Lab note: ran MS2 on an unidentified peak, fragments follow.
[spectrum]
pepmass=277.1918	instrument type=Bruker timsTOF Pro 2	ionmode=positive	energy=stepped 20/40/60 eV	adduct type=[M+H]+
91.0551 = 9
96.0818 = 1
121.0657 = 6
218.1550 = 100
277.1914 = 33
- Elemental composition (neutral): C16H24N2O2
- Deduced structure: COc1ccccc1CC1CCCN(CCC(N)=O)C1
